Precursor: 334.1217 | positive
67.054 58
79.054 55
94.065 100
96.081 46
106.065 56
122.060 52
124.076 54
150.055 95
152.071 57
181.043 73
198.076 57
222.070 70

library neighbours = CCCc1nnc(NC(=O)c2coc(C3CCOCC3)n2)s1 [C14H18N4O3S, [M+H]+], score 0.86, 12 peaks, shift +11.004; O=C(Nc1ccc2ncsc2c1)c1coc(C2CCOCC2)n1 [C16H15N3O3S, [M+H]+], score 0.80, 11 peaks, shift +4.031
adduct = [M+H]+
candidate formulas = C16H19N3O3S (-0.9 ppm), C14H13F2N7O (-1.6 ppm), C10H22Cl2FN5O2 (+2.9 ppm), C9H16FN9O2S (+3.8 ppm); 34 CHNOPSFCl formulas within 5 ppm
formula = C16H19N3O3S
smiles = O=C(Nc1nc2c(s1)CCCC2)c1coc(C2CCOCC2)n1
instrument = Orbitrap ID-X
collision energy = 60% (normalized)
